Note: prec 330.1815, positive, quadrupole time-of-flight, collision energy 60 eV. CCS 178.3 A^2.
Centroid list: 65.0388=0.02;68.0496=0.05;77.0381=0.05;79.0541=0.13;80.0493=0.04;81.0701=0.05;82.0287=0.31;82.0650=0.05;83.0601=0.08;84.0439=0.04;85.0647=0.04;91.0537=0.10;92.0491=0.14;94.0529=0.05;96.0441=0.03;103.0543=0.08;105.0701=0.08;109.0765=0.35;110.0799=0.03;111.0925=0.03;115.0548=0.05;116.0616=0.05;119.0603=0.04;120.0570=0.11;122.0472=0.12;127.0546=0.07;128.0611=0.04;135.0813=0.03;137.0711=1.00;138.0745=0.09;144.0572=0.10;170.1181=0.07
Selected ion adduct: [M+H]+
Molecular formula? C18H23N3O3
Suggested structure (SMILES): CCc1nn(C)cc1C(=O)N1CC(O)CC1c1cccc(OC)c1
